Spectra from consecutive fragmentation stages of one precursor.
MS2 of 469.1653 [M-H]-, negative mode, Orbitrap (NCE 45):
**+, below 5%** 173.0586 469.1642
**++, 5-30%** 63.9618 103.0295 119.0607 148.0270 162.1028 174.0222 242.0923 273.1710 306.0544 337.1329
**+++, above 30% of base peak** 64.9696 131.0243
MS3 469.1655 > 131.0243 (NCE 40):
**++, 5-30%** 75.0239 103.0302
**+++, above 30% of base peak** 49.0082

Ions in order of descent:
C22H25N6O4S- -(C15H22N4O3S)-> C7H3N2O-
FORMULA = C22H26N6O4S
SMILES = O=C(C1CCN(S(=O)(=O)c2ccc(-c3ccn[nH]3)o2)CC1)N1CCN(c2ccccn2)CC1
NAME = 1-(1-{[5-(1H-PYRAZOL-5-YL)FURAN-2-YL]SULFONYL}PIPERIDINE-4-CARBONYL)-4-(PYRIDIN-2-YL)PIPERAZINE
